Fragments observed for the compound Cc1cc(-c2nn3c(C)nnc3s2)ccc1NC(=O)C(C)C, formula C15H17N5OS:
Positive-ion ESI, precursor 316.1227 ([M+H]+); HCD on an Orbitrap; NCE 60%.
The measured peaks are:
strong (>30%): 41.0384 [C3H5+] 43.0540 [C3H7+] 146.0708 147.0786
medium (5-30%): 42.0336 [C2H4N+] 57.9743 71.0487 [C4H7O+] 99.0007 132.0678 133.0755 150.0368 164.0398 178.0430 205.0538 231.0573 246.0806 [C11H12N5S+]
